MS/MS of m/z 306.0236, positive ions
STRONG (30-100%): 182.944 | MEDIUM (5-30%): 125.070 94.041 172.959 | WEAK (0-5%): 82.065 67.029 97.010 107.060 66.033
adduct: [M+H]+
neutral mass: 305.0164
formula: C13H12BrN3O
smiles: Cc1cc(C)nc(NC(=O)c2ccccc2Br)n1
instrument: Orbitrap ID-X
collision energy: NCE 60%
